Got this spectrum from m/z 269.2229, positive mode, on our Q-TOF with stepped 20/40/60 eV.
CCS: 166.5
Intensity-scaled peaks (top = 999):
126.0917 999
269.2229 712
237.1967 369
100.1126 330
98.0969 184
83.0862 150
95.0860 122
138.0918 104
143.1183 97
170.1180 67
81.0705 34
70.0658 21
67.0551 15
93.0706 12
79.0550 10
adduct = [M+H]+
formula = C15H28N2O2
groups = methoxy, urea
smiles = COCCC1(CNC(=O)N2CCCCCC2)CCC1
